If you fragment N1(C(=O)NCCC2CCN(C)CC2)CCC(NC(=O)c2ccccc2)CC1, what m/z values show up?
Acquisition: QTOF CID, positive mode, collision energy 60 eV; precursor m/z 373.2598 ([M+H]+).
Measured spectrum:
Small, <5%: 84.081, 98.097, 112.112, 167.117 | Medium, 5-30%: 77.039, 126.128 | Large, >30%: 105.034, 169.134
Ion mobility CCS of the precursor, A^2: 187.8
